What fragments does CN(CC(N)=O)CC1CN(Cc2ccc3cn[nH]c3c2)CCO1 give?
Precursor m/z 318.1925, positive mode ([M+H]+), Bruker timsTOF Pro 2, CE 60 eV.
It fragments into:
131.061 999
77.039 292
104.051 119
103.054 119
102.047 40
Collision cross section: 169.9
